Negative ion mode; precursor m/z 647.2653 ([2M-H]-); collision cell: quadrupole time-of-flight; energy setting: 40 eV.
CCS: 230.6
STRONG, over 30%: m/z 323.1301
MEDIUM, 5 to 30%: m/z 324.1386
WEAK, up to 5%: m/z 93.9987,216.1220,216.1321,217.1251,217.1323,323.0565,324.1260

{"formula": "C13H20N6O2S", "smiles": "Cn1ncc2c(N3CCCC(CNS(C)(=O)=O)C3)ncnc21"}
